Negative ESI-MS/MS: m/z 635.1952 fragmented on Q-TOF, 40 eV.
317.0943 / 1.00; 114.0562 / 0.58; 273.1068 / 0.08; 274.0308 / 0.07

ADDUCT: [2M-H]-
NEUTRAL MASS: 318.1016
FORMULA: C16H15FN2O4
PRECURSOR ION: C32H29F2N4O8-
FRAGMENTS: 317.0943 C16H14FN2O4-; 114.0562 C5H8NO2-
RDBE: 10
SMILES: O=C(O)C1CCCN1C(=O)Cc1coc(-c2ccc(F)cc2)n1
